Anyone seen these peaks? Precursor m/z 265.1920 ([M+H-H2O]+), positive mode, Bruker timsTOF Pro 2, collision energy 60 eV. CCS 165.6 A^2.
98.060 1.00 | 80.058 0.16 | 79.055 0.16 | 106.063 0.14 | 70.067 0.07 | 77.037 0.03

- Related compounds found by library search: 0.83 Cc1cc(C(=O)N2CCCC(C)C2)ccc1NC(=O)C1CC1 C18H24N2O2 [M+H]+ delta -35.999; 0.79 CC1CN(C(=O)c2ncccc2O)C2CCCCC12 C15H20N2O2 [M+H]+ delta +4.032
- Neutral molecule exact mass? 282.1943
- What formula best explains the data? C15H26N2O3
- Structure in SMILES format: CC1(C)CCCC1(O)CNC(=O)CC1CCCC(=O)N1
